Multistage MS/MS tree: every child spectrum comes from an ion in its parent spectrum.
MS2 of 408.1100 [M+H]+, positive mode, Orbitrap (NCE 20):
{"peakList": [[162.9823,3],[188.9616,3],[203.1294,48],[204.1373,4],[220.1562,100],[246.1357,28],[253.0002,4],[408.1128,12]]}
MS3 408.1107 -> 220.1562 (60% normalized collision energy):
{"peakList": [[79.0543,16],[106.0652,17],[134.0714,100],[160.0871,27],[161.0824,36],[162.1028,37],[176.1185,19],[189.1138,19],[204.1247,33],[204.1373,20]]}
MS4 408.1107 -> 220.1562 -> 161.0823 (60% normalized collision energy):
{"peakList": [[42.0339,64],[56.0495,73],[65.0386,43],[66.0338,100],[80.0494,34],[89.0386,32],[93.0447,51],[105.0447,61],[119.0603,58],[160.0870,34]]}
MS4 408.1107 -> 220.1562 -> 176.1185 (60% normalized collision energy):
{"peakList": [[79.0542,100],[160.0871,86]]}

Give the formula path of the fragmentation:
C17H20Cl2N7O+ -(C6H2Cl2N2O)-> C11H18N5+ -(C3H9N)-> C8H9N4+
C17H20Cl2N7O+ -(C6H2Cl2N2O)-> C11H18N5+ -(CH4N2)-> C10H14N3+
Q: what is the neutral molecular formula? C17H19Cl2N7O. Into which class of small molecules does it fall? Organoheterocyclic compounds / Pyrazolopyridines. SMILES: Cc1nn(C)c2nc(NNC(=O)Nc3cc(Cl)nc(Cl)c3)cc(C(C)C)c12.
